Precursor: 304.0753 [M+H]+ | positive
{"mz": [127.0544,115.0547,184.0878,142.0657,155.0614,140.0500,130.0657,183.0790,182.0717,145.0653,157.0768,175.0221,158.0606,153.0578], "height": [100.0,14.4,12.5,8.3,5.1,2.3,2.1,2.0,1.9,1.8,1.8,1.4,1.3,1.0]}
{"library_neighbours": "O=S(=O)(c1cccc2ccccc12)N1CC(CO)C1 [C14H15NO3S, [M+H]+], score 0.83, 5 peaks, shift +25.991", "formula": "C14H13N3O3S", "groups": "sulfonamide; benzene ring", "smiles": "CCc1nc(NS(=O)(=O)c2ccc3ccccc3c2)no1", "instrument": "Bruker timsTOF Pro 2", "collision_energy": "40 eV", "ccs": "169.5"}
